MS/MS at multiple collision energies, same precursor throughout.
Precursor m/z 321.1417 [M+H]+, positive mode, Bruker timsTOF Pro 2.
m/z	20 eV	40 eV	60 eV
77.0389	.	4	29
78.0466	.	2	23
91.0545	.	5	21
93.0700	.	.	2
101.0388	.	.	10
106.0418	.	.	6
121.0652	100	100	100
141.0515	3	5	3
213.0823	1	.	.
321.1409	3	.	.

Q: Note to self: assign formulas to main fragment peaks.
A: 121.0652 C8H9O+; 91.0545 C7H7+; 78.0466 C6H6+; 77.0389 C6H5+
Q: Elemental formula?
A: C17H18F2N2O2
Q: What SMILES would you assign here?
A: COc1ccc(CNC(=O)NC(C)c2ccc(F)cc2F)cc1
